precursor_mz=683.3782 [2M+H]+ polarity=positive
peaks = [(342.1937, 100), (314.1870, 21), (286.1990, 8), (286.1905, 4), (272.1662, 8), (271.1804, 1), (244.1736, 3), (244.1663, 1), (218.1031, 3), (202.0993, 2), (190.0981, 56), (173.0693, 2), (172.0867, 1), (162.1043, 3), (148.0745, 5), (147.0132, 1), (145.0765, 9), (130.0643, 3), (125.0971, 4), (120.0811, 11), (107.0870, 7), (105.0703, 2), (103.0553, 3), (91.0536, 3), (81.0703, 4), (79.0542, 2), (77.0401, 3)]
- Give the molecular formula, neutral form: C18H23N5O2
- Formula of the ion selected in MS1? C36H47N10O4+
- Deduced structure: O=C(NC1CCCC2OCCC12)C(Cc1ccccc1)n1cnnn1
- Instrument: Bruker timsTOF Pro 2
- Which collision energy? stepped 20/40/60 eV
- Collision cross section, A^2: 275.2
